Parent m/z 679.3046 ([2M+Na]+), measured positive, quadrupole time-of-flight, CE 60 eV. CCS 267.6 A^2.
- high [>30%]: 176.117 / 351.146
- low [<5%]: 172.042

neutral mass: 328.1569
formula: C14H24N4O3S
fragments: 176.117 C8H15N3Na+
smiles: CCC(C)n1nc(NC(=O)NC2(C)CCS(=O)(=O)C2)cc1C
